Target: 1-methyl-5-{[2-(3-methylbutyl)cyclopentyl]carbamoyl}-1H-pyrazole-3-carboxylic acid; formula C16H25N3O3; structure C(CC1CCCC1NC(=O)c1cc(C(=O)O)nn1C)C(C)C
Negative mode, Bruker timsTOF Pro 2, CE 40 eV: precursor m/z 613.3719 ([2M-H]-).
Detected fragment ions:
**TALL (>30%)** 306.182
**MEDIUM (5-30%)** 125.036 262.192
**SHORT (<5%)** 235.182
CCS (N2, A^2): 247.8
